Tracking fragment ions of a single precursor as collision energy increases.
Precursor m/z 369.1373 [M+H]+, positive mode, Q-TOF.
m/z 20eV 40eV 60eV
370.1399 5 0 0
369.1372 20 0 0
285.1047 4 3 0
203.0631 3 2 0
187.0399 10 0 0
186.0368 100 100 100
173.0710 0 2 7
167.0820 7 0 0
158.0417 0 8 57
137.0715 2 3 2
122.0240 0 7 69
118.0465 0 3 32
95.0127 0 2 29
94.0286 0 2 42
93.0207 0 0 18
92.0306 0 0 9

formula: C16H18F2N4O4
smiles: C(=O)(NC1(c2nc(C)no2)CCOCC1)c1ccc(OCC(F)F)nc1
name: 6-(2,2-difluoroethoxy)-N-[4-(3-methyl-1,2,4-oxadiazol-5-yl)oxan-4-yl]pyridine-3-carboxamide
